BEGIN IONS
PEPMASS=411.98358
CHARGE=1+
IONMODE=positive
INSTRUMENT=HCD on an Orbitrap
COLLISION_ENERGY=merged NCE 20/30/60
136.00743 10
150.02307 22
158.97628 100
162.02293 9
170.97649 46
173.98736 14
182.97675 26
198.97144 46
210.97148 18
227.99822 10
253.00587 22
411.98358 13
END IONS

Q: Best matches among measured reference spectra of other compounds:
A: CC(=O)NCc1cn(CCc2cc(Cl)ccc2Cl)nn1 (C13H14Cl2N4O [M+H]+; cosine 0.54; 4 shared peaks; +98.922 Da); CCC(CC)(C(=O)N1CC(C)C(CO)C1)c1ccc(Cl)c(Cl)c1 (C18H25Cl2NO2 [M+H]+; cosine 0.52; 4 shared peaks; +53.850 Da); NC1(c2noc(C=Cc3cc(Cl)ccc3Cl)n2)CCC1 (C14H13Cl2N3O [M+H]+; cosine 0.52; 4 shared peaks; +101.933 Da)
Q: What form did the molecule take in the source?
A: [M+H]+
Q: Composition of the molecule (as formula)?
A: C19H13Cl4NO
Q: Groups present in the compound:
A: ketone; secondary amine; benzene ring; aryl chloride
Q: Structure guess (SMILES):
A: N1CC(=Cc2ccc(Cl)c(Cl)c2)C(=O)C(=Cc2ccc(Cl)c(Cl)c2)C1
